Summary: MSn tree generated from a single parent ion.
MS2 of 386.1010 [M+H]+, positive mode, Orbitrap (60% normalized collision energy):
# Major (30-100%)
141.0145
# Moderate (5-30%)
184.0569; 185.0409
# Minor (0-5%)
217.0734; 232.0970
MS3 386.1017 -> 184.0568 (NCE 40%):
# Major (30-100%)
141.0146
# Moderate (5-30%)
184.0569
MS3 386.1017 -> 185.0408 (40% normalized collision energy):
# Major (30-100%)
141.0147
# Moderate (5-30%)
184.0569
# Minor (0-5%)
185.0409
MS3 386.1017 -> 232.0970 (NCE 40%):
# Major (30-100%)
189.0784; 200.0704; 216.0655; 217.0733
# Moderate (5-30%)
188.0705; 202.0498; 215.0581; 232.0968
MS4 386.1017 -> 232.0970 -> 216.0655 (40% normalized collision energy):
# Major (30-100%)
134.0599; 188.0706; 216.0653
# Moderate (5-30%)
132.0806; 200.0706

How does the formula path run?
C18H16F4NO4+ -(C9H8F2O3)-> C9H8F2NO+
C18H16F4NO4+ -(C9H9F2NO2)-> C9H7F2O2+
What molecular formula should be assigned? C18H15F4NO4
Structure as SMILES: O=C(NCCOCCOC(=O)c1ccc(F)c(F)c1)c1ccc(F)c(F)c1
